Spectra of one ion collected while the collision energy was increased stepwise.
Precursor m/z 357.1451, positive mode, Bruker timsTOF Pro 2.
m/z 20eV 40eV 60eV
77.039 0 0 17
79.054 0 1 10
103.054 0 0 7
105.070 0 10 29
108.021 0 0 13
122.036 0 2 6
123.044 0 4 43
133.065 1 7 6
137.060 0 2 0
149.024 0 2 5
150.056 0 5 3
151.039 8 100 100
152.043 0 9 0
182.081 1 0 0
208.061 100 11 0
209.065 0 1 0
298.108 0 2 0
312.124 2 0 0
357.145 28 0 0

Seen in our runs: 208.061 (C10H10NO4+) tops the low-energy scan, 151.039 (C8H7O3+) tops the high-energy scan.
ADDUCT: [M+H]+
FORMULA: C19H20N2O5
SMILES: COc1cc(C(=O)NC2COc3ccccc3C2)ccc1OCC(N)=O
